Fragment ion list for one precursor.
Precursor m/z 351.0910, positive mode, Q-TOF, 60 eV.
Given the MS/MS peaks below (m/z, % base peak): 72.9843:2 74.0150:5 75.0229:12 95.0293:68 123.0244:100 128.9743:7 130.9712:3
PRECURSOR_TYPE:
[M+H]+
Which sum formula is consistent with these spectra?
C17H16ClFN2O3
Can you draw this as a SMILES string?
O=C(c1ccc(Cl)o1)N1CCCN(C(=O)c2ccccc2F)CC1
